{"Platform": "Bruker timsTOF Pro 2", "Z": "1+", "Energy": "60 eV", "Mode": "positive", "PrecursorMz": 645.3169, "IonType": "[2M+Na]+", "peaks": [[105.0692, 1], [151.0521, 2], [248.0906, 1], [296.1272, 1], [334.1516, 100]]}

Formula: C18H21N3O2
Smiles: COc1ccccc1CC1CCCN1C(=O)c1cnc(C)cn1
